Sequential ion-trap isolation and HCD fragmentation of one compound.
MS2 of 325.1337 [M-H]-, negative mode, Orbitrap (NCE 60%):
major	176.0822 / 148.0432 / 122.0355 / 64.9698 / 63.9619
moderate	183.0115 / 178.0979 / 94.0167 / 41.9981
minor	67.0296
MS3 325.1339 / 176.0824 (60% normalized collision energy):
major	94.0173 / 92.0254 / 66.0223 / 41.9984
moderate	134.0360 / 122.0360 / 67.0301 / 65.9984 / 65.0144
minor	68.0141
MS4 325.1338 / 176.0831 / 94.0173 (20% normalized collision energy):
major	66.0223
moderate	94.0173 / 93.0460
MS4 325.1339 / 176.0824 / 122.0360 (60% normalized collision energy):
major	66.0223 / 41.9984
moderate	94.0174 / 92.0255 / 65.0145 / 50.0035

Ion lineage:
C14H21N4O3S-, minus C5H11NO2S gives C9H10N3O-, minus C5H8N gives C4H2N2O-
C14H21N4O3S-, minus C5H11NO2S gives C9H10N3O-, minus C4H6 gives C5H4N3O-
Composition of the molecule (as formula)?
C14H22N4O3S
Q: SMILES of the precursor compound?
O=C(c1cn[nH]c1)N1CCC(S(=O)(=O)N2CCCCC2)CC1
